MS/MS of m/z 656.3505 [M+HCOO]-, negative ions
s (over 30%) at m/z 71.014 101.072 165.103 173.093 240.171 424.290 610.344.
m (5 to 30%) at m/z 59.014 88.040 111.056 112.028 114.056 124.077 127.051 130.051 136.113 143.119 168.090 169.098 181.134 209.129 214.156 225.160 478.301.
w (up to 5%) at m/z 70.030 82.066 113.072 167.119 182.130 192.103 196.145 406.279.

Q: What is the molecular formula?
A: C29H49N5O9
Q: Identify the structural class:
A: Peptidomimetics / Depsipeptides
Q: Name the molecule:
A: Destruxin Ed1
Q: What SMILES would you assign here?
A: CCC(C)C1NC(=O)C2CCCN2C(=O)C(CC(O)CO)OC(=O)CCNC(=O)C(C)N(C)C(=O)C(C(C)C)N(C)C1=O
Q: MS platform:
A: Orbitrap ID-X
Q: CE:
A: NCE 15/20/60 merged
